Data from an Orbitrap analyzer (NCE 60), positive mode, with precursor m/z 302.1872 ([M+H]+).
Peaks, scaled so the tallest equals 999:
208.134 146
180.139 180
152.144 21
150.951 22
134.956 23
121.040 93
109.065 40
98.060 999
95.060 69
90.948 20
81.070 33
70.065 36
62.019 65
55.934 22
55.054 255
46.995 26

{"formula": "C17H23N3O2", "groups": "amide, pyridine, pyrrolidine", "smiles": "O=C(Nc1ccncc1)C1CCCCC1C(=O)N1CCCC1"}
